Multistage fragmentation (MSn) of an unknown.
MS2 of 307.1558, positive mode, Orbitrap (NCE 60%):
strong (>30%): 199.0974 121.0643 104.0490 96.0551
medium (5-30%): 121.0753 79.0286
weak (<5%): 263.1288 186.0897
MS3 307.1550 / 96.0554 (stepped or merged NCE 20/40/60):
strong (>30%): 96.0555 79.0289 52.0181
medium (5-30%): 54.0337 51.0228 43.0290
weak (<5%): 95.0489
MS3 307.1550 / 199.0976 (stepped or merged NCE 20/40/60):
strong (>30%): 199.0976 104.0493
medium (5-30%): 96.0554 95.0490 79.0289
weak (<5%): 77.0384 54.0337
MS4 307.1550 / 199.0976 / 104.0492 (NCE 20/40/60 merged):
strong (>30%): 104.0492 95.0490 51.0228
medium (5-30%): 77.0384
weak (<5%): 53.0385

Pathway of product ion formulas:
C18H19N4O+, minus C7H8O gives C11H11N4+
{"adduct": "[M+H]+", "formula": "C18H18N4O", "smiles": "COc1ccc(Cc2c(N)nc(-c3ccccc3)nc2N)cc1"}
